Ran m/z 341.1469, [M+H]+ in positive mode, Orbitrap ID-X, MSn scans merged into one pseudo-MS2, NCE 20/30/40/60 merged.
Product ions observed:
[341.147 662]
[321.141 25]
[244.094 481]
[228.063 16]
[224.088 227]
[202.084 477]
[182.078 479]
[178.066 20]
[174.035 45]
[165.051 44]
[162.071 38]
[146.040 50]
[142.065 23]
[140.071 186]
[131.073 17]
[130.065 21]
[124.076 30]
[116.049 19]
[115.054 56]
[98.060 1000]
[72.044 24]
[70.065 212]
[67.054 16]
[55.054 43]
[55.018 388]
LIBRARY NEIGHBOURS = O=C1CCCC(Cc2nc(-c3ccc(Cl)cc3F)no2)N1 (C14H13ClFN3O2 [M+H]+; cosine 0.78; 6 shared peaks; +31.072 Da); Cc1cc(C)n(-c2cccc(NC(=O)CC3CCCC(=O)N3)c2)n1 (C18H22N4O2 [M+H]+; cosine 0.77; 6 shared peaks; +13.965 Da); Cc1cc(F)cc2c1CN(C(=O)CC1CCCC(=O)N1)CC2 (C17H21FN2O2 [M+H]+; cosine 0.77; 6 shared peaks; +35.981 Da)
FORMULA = C17H19F3N2O2
FRAGMENTS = 244.094 C12H13F3NO+; 182.078 C10H10F2N+; 98.060 C5H8NO+
SMILES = O=C1CCCC(CC(=O)N2CCc3cccc(C(F)(F)F)c3C2)N1
